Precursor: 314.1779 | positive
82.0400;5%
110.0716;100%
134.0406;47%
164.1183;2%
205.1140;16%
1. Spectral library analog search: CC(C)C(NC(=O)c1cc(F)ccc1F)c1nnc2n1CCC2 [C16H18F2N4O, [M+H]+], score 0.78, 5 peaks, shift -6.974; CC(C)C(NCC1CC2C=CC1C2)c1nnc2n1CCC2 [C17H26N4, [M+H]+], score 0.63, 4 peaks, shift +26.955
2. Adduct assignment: [M+H]+
3. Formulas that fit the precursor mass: C17H20FN5 (+1.1 ppm), C16H27NO3S (-1.7 ppm), C9H27N7OS2 (-3.9 ppm), C12H26F2N3O2P (-7.8 ppm), C10H25FN5O3P (+8.7 ppm); 25 CHNOPSFCl formulas within 10 ppm
4. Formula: C17H20FN5
5. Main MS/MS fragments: 205.1140 C12H14FN2+; 134.0406 C8H5FN+; 110.0716 C5H8N3+
6. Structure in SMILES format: CC(C)C(NCc1cc(C#N)ccc1F)c1nnc2n1CCC2
7. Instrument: Bruker timsTOF Pro 2
8. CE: 40 eV
9. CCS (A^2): 168.2
